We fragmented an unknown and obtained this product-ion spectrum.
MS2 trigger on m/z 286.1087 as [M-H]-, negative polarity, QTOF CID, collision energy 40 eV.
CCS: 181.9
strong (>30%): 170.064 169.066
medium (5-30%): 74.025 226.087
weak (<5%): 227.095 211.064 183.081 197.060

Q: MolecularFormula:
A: C16H17NO4
Q: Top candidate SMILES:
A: COc1ccc2cc(C(C)C(=O)NCC(=O)O)ccc2c1
